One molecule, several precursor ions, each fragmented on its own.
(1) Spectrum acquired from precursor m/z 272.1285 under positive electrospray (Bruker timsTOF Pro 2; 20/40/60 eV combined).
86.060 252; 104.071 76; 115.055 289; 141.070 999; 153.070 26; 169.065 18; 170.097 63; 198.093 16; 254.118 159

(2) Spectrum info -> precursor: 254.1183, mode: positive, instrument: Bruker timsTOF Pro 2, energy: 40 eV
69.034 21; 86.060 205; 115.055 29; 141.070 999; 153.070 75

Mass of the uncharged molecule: 271.1212 from 272.1285 as [M+H]+, 271.1216 from 254.1183 as [M+H-H2O]+.
Question: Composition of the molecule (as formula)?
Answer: C16H17NO3
Question: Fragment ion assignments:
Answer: from the [M+H]+ precursor, 254.118 C16H16NO2+; 170.097 C12H12N+; 141.070 C11H9+; 104.071 C4H10NO2+; 86.060 C4H8NO+
Question: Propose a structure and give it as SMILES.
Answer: C(NC(=O)Cc1cccc2ccccc12)C(C)C(=O)O
